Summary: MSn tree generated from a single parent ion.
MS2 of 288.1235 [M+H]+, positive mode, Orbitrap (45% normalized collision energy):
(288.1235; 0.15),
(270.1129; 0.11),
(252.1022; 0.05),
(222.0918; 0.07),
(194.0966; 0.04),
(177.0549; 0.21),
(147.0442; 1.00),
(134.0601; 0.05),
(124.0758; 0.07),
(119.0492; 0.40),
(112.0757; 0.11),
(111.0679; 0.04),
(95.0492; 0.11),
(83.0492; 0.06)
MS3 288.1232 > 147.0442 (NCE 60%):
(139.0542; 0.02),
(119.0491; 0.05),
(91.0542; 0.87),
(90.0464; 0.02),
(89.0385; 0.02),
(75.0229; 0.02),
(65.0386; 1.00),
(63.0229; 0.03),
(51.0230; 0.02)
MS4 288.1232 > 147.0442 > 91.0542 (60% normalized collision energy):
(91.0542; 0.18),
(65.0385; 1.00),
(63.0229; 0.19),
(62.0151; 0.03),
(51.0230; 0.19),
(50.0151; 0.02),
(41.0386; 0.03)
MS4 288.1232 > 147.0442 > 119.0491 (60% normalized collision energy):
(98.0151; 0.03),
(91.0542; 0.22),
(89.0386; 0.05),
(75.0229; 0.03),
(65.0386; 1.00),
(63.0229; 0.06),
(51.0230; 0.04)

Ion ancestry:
C16H18NO4+ -(C7H11NO2)-> C9H7O2+ -(C2O2)-> C7H7+
C16H18NO4+ -(C7H11NO2)-> C9H7O2+ -(CO)-> C8H7O+
Formula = C16H17NO4
Smiles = OC1C=C2CCN3Cc4cc5c(cc4C(C1O)C23)OCO5
Name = lycorine
